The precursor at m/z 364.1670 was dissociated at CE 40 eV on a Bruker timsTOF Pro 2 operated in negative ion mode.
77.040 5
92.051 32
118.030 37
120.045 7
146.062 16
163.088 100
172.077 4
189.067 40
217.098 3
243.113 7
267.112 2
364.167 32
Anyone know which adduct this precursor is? [M-H]-
Possible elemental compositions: C21H23N3O3 (+0.9 ppm), C15H24N7O2P (+3.7 ppm), C11H24FN9O2S (-4.1 ppm); 55 CHNOPSFCl formulas within 10 ppm
Give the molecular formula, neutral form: C21H23N3O3
For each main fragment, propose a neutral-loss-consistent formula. 189.067 C10H9N2O2-, 163.088 C9H11N2O-, 118.030 C7H4NO-
Output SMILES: CCNC(=O)c1ccc(NC(=O)C2CCCN2C(=O)c2ccccc2)cc1
